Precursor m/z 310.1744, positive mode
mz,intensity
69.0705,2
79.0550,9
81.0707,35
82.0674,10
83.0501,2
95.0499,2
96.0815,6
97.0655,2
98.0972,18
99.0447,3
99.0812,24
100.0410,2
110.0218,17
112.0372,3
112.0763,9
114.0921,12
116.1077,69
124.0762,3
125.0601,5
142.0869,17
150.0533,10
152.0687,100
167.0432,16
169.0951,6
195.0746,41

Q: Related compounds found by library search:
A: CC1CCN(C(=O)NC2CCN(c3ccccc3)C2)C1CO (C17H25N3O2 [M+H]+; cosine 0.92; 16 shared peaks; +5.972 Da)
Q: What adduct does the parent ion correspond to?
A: [M+H]+
Q: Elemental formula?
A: C13H22F3N3O2
Q: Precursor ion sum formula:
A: C13H23F3N3O2+
Q: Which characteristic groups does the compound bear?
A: alcohol; tertiary amine; urea; pyrrolidine; trifluoromethyl
Q: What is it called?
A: 2-(hydroxymethyl)-3-methyl-N-[1-(2,2,2-trifluoroethyl)pyrrolidin-3-yl]pyrrolidine-1-carboxamide
Q: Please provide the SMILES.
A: C1C(NC(=O)N2CCC(C)C2CO)CCN1CC(F)(F)F
Q: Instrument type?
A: Bruker timsTOF Pro 2
Q: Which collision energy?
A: 40 eV
Q: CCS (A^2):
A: 167.3
